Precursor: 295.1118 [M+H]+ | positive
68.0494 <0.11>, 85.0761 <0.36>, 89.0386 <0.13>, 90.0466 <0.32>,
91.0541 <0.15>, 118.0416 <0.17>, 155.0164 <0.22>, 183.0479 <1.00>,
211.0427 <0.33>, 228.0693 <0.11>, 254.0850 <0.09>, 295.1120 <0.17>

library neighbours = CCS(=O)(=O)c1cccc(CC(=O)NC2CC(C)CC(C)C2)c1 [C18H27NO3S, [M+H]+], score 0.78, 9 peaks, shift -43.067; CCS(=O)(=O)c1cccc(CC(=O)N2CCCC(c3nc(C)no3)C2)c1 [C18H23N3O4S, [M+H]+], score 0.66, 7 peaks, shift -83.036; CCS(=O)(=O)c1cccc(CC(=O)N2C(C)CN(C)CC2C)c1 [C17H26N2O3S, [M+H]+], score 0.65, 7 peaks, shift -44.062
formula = C14H18N2O3S
precursor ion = C14H19N2O3S+
fragments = 211.0427 C10H11O3S+, 183.0479 C9H11O2S+, 155.0164 C7H7O2S+, 118.0416 C8H6O+, 91.0541 C7H7+, 90.0466 C7H6+, 89.0386 C7H5+, 85.0761 C4H9N2+
diagnostic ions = 91.0541 = benzyl/tropylium
name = N-(1-cyanopropan-2-yl)-2-[3-(ethanesulfonyl)phenyl]acetamide
smiles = CCS(=O)(=O)c1cccc(CC(=O)NC(C)CC#N)c1
instrument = Bruker timsTOF Pro 2
collision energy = stepped 20/40/60 eV
ccs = 162.1
